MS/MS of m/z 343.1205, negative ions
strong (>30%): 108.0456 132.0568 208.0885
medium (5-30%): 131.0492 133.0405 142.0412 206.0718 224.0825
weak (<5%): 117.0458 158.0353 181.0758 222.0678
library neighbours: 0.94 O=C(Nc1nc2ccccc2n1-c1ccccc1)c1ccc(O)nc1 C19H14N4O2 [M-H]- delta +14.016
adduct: [M-H]-
candidate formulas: C20H16N4O2 (+1.3 ppm), C11H23Cl2FN6O (-4.8 ppm), C14H21ClN4O4 (+7.7 ppm), C16H12N10 (+9.1 ppm), C18H26Cl2O2 (-9.3 ppm); 74 CHNOPSFCl formulas within 10 ppm
formula: C20H16N4O2
precursor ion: C20H15N4O2-
fragments: 208.0885 C13H10N3-, 206.0718 C13H8N3-, 142.0412 C8H4N3-, 132.0568 C7H6N3-, 108.0456 C6H6NO-
smiles: Cc1cc(=O)[nH]cc1C(=O)Nc1nc2ccccc2n1-c1ccccc1
name: 4-methyl-6-oxo-N-(1-phenyl-1H-1,3-benzodiazol-2-yl)-1,6-dihydropyridine-3-carboxamide
instrument: Bruker timsTOF Pro 2
collision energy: 60 eV
ccs: 184.0
